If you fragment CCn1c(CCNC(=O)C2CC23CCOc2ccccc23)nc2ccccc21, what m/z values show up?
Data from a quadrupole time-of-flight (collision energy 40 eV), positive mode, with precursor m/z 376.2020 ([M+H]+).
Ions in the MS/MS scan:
(131.086 3); (141.070 3); (145.075 7); (159.081 7); (161.108 9); (169.065 4); (173.108 100); (187.076 15)
(190.134 13)
Collision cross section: 195.1
